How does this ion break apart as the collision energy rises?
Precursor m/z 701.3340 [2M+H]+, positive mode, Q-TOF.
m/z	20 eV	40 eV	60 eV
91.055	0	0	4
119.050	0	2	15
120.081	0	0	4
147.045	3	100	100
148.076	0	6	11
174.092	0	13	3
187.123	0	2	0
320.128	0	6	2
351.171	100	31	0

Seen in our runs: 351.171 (C21H23N2O3+) tops the low-energy scan, 147.045 (C9H7O2+) tops the high-energy scan.
{"fragments": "351.171 C21H23N2O3+; 174.092 C11H12NO+; 148.076 C9H10NO+; 147.045 C9H7O2+; 119.050 C8H7O+", "formula": "C21H22N2O3", "smiles": "CNC(=O)c1ccc(CN(C(=O)c2ccc3c(c2)COC3)C2CC2)cc1"}
